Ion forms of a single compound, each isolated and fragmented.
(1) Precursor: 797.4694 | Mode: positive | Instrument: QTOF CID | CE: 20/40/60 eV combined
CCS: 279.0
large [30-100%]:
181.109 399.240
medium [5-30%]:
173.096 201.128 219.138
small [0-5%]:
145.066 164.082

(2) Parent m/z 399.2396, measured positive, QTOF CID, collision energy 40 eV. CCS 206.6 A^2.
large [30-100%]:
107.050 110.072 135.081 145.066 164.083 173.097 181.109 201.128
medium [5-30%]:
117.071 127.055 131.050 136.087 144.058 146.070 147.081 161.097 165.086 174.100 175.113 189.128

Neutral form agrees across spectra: 398.2311 from 797.4694 as [2M+H]+, 398.2323 from 399.2396 as [M+H]+.
- What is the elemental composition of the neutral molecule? C22H30N4O3
- Major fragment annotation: from the [2M+H]+ precursor, 399.240 C22H31N4O3+; 219.138 C14H19O2+; 201.128 C14H17O+; 181.109 C8H13N4O+; 173.096 C12H13O+
- Compound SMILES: CCOc1ccc(C2(CNC3CCN(c4cnn(C)c4)C3=O)CCOCC2)cc1
- Identity: 3-({[4-(4-ethoxyphenyl)oxan-4-yl]methyl}amino)-1-(1-methyl-1H-pyrazol-4-yl)pyrrolidin-2-one
